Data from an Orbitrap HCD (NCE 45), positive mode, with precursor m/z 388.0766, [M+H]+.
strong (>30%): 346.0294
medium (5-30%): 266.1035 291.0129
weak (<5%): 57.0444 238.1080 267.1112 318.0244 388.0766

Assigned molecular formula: C17H18BrN5O
Annotated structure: Cc1nc(-c2cn3c(n2)-c2ccc(Br)cc2OCC3)n(C(C)C)n1
